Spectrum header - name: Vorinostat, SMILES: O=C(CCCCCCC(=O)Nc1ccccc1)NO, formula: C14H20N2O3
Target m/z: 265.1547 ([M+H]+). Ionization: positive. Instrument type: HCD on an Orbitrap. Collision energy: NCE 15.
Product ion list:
strong (>30%): 232.1333 172.0968
medium (5-30%): 265.1547 157.0858 139.0753 94.0650 83.0853
weak (<5%): 154.0862 144.1018 55.0541
